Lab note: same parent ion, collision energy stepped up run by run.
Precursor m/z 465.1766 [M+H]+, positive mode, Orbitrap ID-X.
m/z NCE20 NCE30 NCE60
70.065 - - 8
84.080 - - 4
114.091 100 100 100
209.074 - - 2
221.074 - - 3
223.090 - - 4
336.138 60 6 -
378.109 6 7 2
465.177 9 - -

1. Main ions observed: 336.138 C16H22N3O3S+, 114.091 C6H12NO+
2. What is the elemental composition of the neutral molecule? C22H26F2N4O3S
3. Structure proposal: O=C(CSc1nc(=O)n(CCN2CCOCC2)c2c1CCCC2)Nc1ccc(F)c(F)c1
